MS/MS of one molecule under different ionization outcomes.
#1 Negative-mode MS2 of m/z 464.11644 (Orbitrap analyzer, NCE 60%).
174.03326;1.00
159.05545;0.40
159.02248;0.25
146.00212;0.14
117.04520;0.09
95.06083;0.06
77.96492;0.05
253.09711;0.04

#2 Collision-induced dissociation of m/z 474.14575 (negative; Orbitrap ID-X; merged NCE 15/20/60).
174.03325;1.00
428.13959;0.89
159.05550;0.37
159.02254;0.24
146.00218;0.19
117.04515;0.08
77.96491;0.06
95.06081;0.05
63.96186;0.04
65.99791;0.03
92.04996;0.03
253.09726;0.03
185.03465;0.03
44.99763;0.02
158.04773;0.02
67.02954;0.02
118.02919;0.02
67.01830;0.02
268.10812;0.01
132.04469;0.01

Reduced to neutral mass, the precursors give 429.1470 from 464.11644 as [M+Cl]-; 429.1475 from 474.14575 as [M+HCOO]-.
Which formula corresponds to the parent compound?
C20H23N5O4S
Annotated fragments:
from the [M+HCOO]- precursor, 428.13959 C20H22N5O4S-; 95.06081 C5H7N2-; 77.96491 NO2S-; 65.99791 C3NO-; 63.96186 O2S-
Write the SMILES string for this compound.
o1nccc1-c1cccc(NC(=O)C2CCN(S(=O)(=O)c3cn(CC)cn3)CC2)c1
Library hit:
1-[(1-ETHYL-1H-IMIDAZOL-4-YL)SULFONYL]-N-[3-(1,2-OXAZOL-5-YL)PHENYL]PIPERIDINE-4-CARBOXAMIDE
